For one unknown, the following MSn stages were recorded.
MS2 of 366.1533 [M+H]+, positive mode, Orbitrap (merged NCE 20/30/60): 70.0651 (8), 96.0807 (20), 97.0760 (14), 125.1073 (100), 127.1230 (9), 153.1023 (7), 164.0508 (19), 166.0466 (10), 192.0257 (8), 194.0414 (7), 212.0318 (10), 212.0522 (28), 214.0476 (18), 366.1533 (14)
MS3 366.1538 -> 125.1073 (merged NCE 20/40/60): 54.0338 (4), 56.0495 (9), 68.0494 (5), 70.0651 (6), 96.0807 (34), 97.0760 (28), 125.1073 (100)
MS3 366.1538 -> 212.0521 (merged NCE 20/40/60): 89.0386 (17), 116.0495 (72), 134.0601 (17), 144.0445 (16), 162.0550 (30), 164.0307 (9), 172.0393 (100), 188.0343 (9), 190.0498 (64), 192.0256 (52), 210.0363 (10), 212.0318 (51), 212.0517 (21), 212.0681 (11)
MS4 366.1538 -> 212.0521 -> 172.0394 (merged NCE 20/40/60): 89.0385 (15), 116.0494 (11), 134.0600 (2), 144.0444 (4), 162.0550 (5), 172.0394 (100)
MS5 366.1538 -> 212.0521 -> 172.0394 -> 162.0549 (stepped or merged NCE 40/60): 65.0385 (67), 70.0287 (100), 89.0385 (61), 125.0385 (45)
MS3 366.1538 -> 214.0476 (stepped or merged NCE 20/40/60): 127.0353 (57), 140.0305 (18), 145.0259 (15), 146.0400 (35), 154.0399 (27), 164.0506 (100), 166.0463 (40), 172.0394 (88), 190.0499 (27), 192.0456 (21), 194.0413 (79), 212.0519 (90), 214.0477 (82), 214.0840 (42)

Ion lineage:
C17H19F3N5O+ -(C10H6F3N3O)-> C7H13N2+
Empirical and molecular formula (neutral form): C17H18F3N5O. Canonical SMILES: c1(C(F)(F)F)ccccc1-n1cc(C(=O)N2CCN3CCCC3C2)nn1.
